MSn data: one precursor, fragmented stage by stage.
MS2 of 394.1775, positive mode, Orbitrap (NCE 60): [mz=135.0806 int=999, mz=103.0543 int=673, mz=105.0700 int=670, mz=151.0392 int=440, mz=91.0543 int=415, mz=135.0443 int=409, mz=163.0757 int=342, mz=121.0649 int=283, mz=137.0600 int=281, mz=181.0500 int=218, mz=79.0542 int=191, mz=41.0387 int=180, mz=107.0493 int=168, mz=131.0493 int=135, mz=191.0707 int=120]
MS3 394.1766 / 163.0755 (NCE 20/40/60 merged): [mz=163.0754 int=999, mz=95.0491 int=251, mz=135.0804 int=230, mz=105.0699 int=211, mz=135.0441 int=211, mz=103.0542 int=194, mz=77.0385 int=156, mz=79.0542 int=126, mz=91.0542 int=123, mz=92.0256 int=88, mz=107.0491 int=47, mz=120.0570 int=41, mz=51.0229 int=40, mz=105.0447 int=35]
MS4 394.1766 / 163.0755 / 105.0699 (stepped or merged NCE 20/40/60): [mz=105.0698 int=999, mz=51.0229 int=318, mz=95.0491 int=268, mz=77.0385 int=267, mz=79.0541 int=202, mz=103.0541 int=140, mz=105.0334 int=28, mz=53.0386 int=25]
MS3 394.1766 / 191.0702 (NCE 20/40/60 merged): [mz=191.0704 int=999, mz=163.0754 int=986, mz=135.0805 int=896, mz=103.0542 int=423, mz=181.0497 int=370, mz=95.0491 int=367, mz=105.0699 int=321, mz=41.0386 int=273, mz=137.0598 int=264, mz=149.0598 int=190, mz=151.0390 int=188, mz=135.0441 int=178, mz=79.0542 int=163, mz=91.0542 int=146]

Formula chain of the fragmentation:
C22H24N3O4+, minus C12H13N3O2 gives C10H11O2+, minus C2H2O2 gives C8H9+
C22H24N3O4+, minus C11H13N3O gives C11H11O3+
1. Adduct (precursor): [M+H]+
2. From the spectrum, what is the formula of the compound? C22H23N3O4
3. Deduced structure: C=CCOc1cc(OC)ccc1C(=O)NC(C)c1nc(Cc2ccccc2)no1
